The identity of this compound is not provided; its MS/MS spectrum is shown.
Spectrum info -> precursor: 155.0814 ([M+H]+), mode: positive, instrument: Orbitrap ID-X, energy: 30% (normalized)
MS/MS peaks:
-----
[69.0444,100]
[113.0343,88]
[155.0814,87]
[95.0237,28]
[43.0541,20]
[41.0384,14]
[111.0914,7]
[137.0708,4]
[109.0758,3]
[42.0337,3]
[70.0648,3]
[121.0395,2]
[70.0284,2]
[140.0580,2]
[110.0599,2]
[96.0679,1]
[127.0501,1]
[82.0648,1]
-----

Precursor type [M+H]+; M(neutral) = 155.0814 - 1.0073 = 154.0741 Da.
Tolerance 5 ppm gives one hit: C7H10N2O2, mass error -0.7 ppm, RDBE 4.
Which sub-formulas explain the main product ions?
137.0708 C7H9N2O+, loss of water (H2O)
113.0343 C4H5N2O2+, loss of propene (C3H6)
111.0914 C6H11N2+, loss of carbon dioxide (CO2)
95.0237 C4H3N2O+, loss of C3H8O
69.0444 C3H5N2+, loss of C4H6O2
43.0541 C3H7+, loss of C4H4N2O2
41.0384 C3H5+, loss of C4H6N2O2
Assigned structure CC(C)c1[nH]ncc1C(=O)O; molecular formula C7H10N2O2.
